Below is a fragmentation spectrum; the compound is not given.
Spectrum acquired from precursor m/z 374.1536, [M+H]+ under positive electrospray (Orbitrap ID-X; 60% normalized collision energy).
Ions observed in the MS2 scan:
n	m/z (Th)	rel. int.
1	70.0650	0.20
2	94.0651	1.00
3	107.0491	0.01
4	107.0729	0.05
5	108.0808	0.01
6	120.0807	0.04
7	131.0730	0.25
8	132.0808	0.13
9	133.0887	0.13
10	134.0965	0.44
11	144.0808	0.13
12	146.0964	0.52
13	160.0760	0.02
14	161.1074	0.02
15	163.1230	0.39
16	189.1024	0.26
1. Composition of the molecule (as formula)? C19H23N3O3S
2. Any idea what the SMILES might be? Cc1cccc(C2CCCN2C(=O)NCc2ccc(S(C)(=O)=O)cc2)n1
